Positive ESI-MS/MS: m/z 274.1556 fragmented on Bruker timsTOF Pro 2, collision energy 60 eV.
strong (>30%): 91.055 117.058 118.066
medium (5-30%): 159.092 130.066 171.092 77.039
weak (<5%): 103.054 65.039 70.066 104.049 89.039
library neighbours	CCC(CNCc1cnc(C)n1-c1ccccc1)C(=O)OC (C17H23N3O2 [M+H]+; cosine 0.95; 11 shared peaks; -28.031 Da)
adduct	[M+H]+
formula	C15H19N3O2
smiles	Cc1ncc(CNCC2COCO2)n1-c1ccccc1
